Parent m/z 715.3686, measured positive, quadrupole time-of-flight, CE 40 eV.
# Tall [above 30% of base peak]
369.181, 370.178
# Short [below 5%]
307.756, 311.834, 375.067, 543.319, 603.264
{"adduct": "[2M+Na]+", "neutral_mass": "346.1893", "formula": "C19H26N2O4"}
